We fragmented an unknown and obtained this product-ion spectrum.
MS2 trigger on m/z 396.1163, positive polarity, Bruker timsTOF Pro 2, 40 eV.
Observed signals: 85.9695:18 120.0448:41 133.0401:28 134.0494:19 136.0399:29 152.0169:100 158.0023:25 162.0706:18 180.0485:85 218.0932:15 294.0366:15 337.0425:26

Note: [M+H]+ assumed; M = 396.1163 - 1.0073 = 395.1090 Da.
10 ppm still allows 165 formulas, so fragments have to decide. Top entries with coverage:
C14H21ClF2N5O2P +0.2 ppm, 100%
C14H15F2N9OS +0.5 ppm, 100%
C16H21N5O3S2 +1.1 ppm, 100%
Rather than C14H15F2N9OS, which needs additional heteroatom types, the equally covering C16H21N5O3S2 is selected (+1.1 ppm, RDBE 9).
Given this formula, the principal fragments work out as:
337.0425 C13H13N4O3S2+, loss of C3H9N
294.0366 C12H12N3O2S2+, loss of C4H10N2O
120.0448 C7H6NO+, loss of C9H16N4O2S2
85.9695 C2NOS+, loss of C14H22N4O2S
Structural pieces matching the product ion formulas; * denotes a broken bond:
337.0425 *C(=O)NC(=O)CSc1nnc(Nc2ccccc2OCC)s1
294.0366 *C(=O)CSc1nnc(Nc2ccccc2OCC)s1
120.0448 *COc1ccccc1N*
85.9695 *NC(=O)CS*
Answer: C16H21N5O3S2, CCOc1ccccc1Nc1nnc(SCC(=O)NC(=O)NC(C)C)s1
